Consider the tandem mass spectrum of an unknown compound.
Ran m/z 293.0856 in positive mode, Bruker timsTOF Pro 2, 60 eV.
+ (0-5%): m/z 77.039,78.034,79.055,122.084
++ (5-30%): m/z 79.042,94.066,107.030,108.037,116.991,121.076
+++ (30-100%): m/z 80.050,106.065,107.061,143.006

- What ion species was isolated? [M+H]+
- Determine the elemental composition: C15H14ClFN2O
- What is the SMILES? c1(C(C)NC(=O)Cc2c(F)cccc2Cl)ccncc1
- What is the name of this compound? 2-(2-chloro-6-fluorophenyl)-N-[1-(pyridin-4-yl)ethyl]acetamide
